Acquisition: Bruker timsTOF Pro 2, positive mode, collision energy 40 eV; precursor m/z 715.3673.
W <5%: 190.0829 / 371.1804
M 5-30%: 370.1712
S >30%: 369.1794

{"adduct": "[2M+Na]+", "formula": "C19H26N2O4", "fragments": "369.1794 C19H26N2NaO4+"}
